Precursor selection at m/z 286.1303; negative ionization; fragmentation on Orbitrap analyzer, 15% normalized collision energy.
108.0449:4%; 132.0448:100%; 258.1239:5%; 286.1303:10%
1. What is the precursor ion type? [M-H]-
2. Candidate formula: C14H17N5O2
3. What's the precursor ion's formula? C14H16N5O2-
4. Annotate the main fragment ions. 258.1239 C14H16N3O2-, 108.0449 C6H6NO-
5. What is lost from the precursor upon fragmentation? N2 (nitrogen) to 258.1239
6. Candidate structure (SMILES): O=C(Nc1ccccc1O)c1cn(C2CCNCC2)nn1
